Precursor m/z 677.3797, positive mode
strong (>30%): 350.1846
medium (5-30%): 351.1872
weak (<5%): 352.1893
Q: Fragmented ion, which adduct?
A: [2M+Na]+
Q: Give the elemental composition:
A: C19H25N3O2
Q: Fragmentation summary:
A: 350.1846 C19H25N3NaO2+
Q: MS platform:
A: Bruker timsTOF Pro 2
Q: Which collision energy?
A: 20/40/60 eV combined
Q: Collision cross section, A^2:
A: 253.9
